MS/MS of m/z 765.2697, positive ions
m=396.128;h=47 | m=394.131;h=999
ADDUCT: [2M+Na]+
NEUTRAL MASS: 371.1401
FORMULA: C20H22ClN3O2
INSTRUMENT: Bruker timsTOF Pro 2
COLLISION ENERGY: 60 eV
CCS: 261.6
